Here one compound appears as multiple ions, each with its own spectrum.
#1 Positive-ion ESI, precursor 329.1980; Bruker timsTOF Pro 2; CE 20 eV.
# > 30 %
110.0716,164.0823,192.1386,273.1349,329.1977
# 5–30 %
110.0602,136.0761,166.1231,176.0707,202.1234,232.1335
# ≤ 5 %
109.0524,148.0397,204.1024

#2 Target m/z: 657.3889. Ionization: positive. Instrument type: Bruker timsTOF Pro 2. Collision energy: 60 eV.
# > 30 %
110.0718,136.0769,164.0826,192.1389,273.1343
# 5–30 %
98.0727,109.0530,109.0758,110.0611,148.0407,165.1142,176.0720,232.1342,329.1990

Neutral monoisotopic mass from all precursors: 328.1907 from 329.1980 as [M+H]+, 328.1908 from 657.3889 as [2M+H]+.
formula	C18H24N4O2
fragments	from the [2M+H]+ precursor, 273.1343 C14H17N4O2+, 192.1389 C12H18NO+, 164.0826 C8H10N3O+, 136.0769 C8H10NO+, 110.0718 C5H8N3+
smiles	CC(C)COc1cccc(NC2CCN(c3cnn(C)c3)C2=O)c1
